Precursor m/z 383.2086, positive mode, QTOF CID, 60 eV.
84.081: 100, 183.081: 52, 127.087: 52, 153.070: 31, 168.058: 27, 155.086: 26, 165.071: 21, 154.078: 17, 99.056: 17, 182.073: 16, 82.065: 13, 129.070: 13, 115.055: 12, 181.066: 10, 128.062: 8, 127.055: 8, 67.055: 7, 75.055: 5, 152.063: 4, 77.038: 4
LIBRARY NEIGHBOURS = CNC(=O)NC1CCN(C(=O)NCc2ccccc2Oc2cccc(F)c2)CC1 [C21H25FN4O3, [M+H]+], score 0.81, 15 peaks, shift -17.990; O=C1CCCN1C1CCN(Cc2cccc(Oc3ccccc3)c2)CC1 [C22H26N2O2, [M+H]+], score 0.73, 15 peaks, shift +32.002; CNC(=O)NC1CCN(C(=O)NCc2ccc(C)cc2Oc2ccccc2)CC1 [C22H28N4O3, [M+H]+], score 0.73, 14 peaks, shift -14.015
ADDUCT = [M+H]+
CANDIDATE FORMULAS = C14H32ClN6O2P (+0.1 ppm), C21H26N4O3 (+2.2 ppm), C11H27FN10O2S (-2.6 ppm), C14H31FN6OS2 (+7.4 ppm); 62 CHNOPSFCl formulas within 10 ppm
FORMULA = C21H26N4O3
PRECURSOR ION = C21H27N4O3+
FRAGMENTS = 183.081 C13H11O+; 165.071 C13H9+; 155.086 C12H11+; 154.078 C12H10+; 153.070 C12H9+; 127.087 C6H11N2O+; 99.056 C4H7N2O+; 84.081 C5H10N+
DIAGNOSTIC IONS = 84.081 = tetrahydropyridinium (piperidine type)
SMILES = CNC(=O)NC1CCN(C(=O)NCc2cccc(Oc3ccccc3)c2)CC1
